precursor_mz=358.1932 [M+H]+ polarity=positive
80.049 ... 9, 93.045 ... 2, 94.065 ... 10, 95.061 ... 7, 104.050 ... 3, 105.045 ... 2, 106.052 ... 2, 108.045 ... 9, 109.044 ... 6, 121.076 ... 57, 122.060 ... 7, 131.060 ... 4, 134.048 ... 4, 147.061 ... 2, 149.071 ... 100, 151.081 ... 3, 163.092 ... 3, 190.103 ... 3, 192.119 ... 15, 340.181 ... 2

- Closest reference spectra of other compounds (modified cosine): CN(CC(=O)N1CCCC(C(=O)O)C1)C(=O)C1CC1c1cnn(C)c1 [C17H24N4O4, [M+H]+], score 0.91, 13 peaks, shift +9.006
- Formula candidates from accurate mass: C20H24FN3O2 (+1.9 ppm), C18H29FNO3P (-2.8 ppm), C16H30ClF2NO3 (-6.5 ppm), C10H28FN9S2 (-9.5 ppm); 48 CHNOPSFCl formulas within 10 ppm
- State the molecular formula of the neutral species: C20H24FN3O2
- What's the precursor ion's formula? C20H25FN3O2+
- Label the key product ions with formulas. 192.119 C12H15FN+; 149.071 C8H9N2O+; 121.076 C7H9N2+; 94.065 C6H8N+; 80.049 C5H6N+
- Present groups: amide; alcohol; benzene ring; piperidine; pyrazole; aryl fluoride
- Assigned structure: Cn1cc(C2CC2C(=O)N2CCC(O)(Cc3ccccc3F)CC2)cn1
- Which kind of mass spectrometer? Bruker timsTOF Pro 2
- Which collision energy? 40 eV
- Collision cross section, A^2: 188.4
